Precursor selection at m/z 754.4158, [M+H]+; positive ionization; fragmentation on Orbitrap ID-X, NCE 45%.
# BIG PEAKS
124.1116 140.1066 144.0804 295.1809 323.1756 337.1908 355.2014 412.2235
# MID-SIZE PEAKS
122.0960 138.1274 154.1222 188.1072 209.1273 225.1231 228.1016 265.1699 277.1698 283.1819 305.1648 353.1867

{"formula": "C43H55N5O7", "precursor_ion": "C43H56N5O7+", "fragments": "355.2014 C21H27N2O3+; 295.1809 C19H23N2O+; 124.1116 C8H14N+", "smiles": "CCC1(O)CC2CN(CCc3c([nH]c4ccccc34)C(C(=O)OC)(c3cc4c(cc3OC)N(C)C3C(O)(C(N)=O)C(O)C5(CC)C=CCN6CCC43C65)C2)C1", "name": "Desacetylvinblastine amide"}
